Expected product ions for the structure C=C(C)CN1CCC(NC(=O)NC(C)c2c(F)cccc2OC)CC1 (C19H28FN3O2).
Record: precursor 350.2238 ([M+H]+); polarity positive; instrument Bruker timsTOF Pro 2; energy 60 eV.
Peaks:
- 5–30 %: 82.065 [C5H8N+] / 84.081 [C5H10N+] / 109.046 [C7H6F+] / 110.097 [C7H12N+] / 123.061 [C8H8F+] / 125.072 / 133.065 [C9H9O+]
- > 30 %: 77.039 [C6H5+] / 103.054 [C8H7+] / 138.048 / 138.128 [C9H16N+] / 153.072 [C9H10FO+]
CCS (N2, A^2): 183.2
